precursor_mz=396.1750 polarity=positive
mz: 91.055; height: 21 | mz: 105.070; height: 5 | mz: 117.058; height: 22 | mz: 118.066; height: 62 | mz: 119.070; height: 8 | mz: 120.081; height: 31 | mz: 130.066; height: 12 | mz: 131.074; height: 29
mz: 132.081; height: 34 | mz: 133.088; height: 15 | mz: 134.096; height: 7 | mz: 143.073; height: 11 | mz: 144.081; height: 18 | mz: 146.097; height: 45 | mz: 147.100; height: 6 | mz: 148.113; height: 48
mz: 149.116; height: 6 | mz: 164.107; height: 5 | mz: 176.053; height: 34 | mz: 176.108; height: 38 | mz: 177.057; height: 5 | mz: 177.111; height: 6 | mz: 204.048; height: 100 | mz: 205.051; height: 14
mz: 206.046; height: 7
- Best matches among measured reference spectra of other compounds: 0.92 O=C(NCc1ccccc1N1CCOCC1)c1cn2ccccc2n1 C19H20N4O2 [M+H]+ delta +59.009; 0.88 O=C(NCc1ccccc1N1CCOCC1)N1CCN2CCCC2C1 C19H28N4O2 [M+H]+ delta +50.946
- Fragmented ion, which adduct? [M+H]+
- Candidate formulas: C17H28F2NO5P (+1.0 ppm), C22H25N3O2S (+2.5 ppm), C15H28ClFN5O2P (+6.1 ppm); 98 CHNOPSFCl formulas within 10 ppm
- From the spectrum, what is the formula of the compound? C22H25N3O2S
- Key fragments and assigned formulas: 204.048 C11H10NOS+, 176.108 C11H14NO+, 176.053 C10H10NS+, 148.113 C10H14N+, 146.097 C10H12N+, 132.081 C9H10N+, 120.081 C8H10N+, 118.066 C8H8N+
- Hallmark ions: 91.055 = benzyl/tropylium
- Moieties: amide; aniline nitrogen; benzene ring; pyridine; morpholine; thiophene
- Canonical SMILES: Cc1cc(C)c2c(C)c(C(=O)NCc3ccccc3N3CCOCC3)sc2n1
- Instrument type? Bruker timsTOF Pro 2
- Which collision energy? 60 eV
- CCS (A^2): 197.9
